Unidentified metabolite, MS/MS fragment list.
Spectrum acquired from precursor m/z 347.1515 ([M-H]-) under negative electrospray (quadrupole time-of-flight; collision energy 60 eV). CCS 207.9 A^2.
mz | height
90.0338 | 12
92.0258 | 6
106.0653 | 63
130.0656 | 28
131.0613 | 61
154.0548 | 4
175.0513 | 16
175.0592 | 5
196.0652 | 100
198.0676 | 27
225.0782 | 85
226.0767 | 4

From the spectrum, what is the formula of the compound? C20H20N4O2. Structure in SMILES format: Cc1cccc(NC(=O)c2cc[nH]n2)c1C(=O)NCCc1ccccc1.
